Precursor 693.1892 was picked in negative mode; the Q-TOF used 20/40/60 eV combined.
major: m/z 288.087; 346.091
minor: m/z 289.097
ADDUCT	[2M-H]-
NEUTRAL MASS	347.0981
FORMULA	C15H16F3NO5
RDBE	7
